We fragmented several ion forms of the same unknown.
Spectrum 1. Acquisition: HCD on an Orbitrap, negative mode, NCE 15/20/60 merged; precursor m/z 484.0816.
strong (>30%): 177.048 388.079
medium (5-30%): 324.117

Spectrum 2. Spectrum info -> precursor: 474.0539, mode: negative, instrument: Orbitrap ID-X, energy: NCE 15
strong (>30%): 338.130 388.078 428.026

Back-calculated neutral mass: 439.0834 from 484.0816 as [M+HCOO]-, 439.0845 from 474.0539 as [M+Cl]-.
FORMULA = C19H19F2N3O3S2
FRAGMENTS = from the [M+Cl]- precursor, 388.078 C18H18N3O3S2-
SMILES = Cc1nn(CCNC(=O)c2ccccc2S(=O)(=O)C(F)F)c(C)c1-c1ccsc1
